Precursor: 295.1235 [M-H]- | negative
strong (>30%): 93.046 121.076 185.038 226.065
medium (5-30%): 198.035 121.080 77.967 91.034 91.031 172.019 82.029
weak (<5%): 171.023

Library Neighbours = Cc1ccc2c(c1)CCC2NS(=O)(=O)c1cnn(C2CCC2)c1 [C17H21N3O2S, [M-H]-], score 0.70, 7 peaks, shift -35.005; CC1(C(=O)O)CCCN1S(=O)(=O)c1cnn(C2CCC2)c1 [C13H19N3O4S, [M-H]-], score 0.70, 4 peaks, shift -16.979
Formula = C13H20N4O2S
Rdbe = 6
Groups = primary amine, sulfonamide, pyrazole
Smiles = NC1CC12CC(NS(=O)(=O)c1cnn(C3CCC3)c1)C2
Instrument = Bruker timsTOF Pro 2
Collision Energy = 40 eV
Ccs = 177.1
